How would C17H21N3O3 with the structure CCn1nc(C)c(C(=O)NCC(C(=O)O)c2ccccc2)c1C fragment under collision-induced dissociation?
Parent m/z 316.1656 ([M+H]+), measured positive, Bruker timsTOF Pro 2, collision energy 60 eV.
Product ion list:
77.0389 [10][C6H5+] 79.0545 [5][C6H7+] 95.0606 [11][C5H7N2+] 96.0682 [8][C5H8N2+] 97.0764 [32][C5H9N2+] 103.0549 [16][C8H7+] 109.0767 [38][C6H9N2+] 122.0484 [17][C6H6N2O+] 123.0557 [100][C6H7N2O+] 124.1003 [34][C7H12N2+] 128.0501 [28][C9H6N+] 151.0876 [18][C8H11N2O+]
